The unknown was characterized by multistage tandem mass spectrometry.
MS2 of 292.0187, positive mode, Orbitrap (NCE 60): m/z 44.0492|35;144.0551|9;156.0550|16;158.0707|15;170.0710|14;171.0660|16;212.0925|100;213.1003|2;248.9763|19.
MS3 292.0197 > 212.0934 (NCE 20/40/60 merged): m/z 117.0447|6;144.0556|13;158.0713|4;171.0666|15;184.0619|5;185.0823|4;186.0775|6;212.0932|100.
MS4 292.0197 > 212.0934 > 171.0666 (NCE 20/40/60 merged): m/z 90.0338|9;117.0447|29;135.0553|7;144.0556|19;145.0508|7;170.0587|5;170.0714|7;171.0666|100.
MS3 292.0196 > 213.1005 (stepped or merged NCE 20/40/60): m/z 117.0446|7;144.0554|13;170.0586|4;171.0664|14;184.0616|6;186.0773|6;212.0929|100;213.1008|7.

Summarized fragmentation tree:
C11H11BrN5+ -(BrH)-> C11H10N5+ -(C2H3N)-> C9H7N4+
C11H11BrN5+ -(Br)-> C11H11N5+
adduct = [M+H]+
formula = C11H10BrN5
class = Diazanaphthalenes / Benzodiazines
smiles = Brc1c(NC2=NCCN2)ccc2nccnc12
name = brimonidine
